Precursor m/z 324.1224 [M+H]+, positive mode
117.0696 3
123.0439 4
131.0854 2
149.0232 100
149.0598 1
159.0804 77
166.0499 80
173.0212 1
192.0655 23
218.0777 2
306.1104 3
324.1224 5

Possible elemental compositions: C14H18ClN5O2 (+0.7 ppm), C19H17NO4 (-2.0 ppm), C14H17F4NO3 (+2.1 ppm), C9H21ClF3N5S (-2.2 ppm), C12H23ClN3O3P (-4.4 ppm); 28 CHNOPSFCl formulas within 5 ppm. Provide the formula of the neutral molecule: C19H17NO4. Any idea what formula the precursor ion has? C19H18NO4+. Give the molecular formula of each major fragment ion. 192.0655 C10H10NO3+; 166.0499 C8H8NO3+; 159.0804 C11H11O+; 149.0232 C8H5O3+; 123.0439 C7H7O2+. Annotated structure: CC(Cc1cc2ccccc2o1)NC(=O)c1ccc2c(c1)OCO2. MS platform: Orbitrap ID-X. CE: 20% (normalized).
